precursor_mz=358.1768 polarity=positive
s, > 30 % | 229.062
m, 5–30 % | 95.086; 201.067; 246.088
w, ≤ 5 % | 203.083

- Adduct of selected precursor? [M+H]+
- Determine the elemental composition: C19H23N3O4
- Main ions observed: 246.088 C12H12N3O3+; 229.062 C12H9N2O3+; 203.083 C11H11N2O2+; 201.067 C11H9N2O2+; 95.086 C7H11+
- Rings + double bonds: 10
- Present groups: carboxylic acid, amide, alcohol, benzene ring, pyrazole
- Putative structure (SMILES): Cc1c(C(=O)O)cnn1-c1ccc(C(=O)NCC2CCCCC2O)cc1
- MS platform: Bruker timsTOF Pro 2
- CE: 40 eV
- CCS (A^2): 196.0
